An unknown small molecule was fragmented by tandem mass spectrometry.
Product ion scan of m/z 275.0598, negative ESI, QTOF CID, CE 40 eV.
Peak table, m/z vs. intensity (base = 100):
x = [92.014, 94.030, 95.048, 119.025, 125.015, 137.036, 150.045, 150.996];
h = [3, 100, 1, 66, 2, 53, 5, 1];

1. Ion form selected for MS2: [M-H]-
2. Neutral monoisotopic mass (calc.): 276.0666
3. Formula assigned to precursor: C14H12ClN2O2-
4. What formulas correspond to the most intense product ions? 137.036 C6H5N2O2-; 119.025 C6H3N2O-; 94.030 C5H4NO-; 92.014 C5H2NO-
5. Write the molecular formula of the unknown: C14H13ClN2O2
6. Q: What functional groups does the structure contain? amide; phenol; benzene ring; pyridine; aryl chloride
7. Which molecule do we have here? N-[2-(4-chlorophenyl)ethyl]-2-hydroxypyridine-3-carboxamide
8. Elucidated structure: O=C(NCCc1ccc(Cl)cc1)c1cccnc1O
